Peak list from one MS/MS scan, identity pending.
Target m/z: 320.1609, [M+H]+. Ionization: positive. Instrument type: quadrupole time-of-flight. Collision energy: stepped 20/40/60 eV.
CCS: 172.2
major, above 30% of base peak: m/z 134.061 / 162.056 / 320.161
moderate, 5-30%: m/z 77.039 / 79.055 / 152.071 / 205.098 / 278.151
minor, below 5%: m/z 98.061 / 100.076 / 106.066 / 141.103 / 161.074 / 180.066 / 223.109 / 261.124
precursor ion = C16H22N3O4+
formula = C16H21N3O4
rdbe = 8
smiles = CC(=O)NCC1CN(C(=O)c2cc3c(cn2)OCCC3)CCO1
